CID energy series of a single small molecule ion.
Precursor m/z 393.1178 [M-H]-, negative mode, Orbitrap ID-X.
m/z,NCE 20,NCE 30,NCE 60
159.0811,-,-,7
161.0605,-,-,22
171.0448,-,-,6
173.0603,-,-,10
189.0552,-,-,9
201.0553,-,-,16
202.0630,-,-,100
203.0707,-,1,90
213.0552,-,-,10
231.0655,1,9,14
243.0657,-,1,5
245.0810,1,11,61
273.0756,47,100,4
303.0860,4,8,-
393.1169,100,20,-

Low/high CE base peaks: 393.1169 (C19H21O9-) / 202.0630 (C12H10O3-).
MolecularFormula: C19H22O9
Any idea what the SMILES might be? o1c(CC(C)=O)cc(=O)c2c(C)cc(O)c(C3OC(CO)C(O)C(O)C3O)c12
Which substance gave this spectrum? Aloeresin B
Isolated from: Aloe vera, Aloe ferox and 27 more
